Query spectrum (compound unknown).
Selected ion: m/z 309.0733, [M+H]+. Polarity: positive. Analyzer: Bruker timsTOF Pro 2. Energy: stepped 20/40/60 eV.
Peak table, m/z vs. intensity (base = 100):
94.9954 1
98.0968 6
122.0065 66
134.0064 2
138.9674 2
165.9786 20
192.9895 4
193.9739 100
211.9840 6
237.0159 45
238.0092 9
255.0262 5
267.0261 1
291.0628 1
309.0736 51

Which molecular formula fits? C14H16N2O2S2. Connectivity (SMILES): CCC1CN(C(=O)c2csc(-c3cccs3)n2)CCO1. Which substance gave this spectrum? 2-ethyl-4-[2-(thiophen-2-yl)-1,3-thiazole-4-carbonyl]morpholine.
